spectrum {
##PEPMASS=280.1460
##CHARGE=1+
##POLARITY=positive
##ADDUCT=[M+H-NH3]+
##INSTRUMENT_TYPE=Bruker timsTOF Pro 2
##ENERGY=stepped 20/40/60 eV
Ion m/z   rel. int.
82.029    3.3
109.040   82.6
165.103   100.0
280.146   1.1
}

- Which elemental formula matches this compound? C14H21FN4O2
- Which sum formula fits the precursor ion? C14H19FN3O2+
- Report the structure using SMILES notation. C1(C(N)=O)CC(F)CN1C(=O)c1cnn(CC(C)C)c1C
